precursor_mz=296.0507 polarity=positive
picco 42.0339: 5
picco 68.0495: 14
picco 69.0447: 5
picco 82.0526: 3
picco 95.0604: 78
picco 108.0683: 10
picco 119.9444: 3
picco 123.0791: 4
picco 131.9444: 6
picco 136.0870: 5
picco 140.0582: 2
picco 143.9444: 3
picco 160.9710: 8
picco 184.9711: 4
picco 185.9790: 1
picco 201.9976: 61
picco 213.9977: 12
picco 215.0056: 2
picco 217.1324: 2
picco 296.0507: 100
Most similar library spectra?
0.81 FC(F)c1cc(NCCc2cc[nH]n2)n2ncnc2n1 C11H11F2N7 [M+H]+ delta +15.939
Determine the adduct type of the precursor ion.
[M+H]+
Q: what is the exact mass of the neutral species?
295.0433
Based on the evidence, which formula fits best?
C11H14BrN5
Major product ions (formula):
213.9977 C7H9BrN3+; 201.9976 C6H9BrN3+; 95.0604 C5H7N2+
Proposed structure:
Cc1nc(C)c(Br)c(NCCc2ccn[nH]2)n1
Instrument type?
Orbitrap ID-X
Collision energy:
NCE 20/45/60 merged
